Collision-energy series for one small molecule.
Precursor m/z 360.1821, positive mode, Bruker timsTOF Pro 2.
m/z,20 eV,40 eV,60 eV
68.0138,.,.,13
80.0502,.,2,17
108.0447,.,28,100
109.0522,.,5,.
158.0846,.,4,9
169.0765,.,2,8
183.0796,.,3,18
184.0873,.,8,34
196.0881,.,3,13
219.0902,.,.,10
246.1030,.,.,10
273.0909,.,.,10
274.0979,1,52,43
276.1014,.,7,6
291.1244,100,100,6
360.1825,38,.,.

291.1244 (C17H15N4O+) rules the low-energy spectrum, and 108.0447 (C6H6NO+) rules the high-energy one.
What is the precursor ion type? [M+H]+
Propose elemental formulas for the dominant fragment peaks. 291.1244 C17H15N4O+; 274.0979 C17H12N3O+; 246.1030 C16H12N3+; 196.0881 C12H10N3+; 184.0873 C11H10N3+; 108.0447 C6H6NO+; 80.0502 C5H6N+
Determine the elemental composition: C21H21N5O
Elucidated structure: Cc1c(C#N)c(NCc2cc(OC3CCNC3)ccn2)nc2ccccc12
